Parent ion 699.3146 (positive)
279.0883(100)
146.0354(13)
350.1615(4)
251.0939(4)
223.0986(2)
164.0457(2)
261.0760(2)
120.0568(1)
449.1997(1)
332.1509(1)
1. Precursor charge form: [2M+H]+
2. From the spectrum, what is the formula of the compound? C19H19N5O2
3. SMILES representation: Cc1ccc(C(=O)NCC2CC2)cc1NC(=O)c1cn2cccnc2n1
4. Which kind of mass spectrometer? Bruker timsTOF Pro 2
5. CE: 60 eV
6. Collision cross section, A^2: 258.5
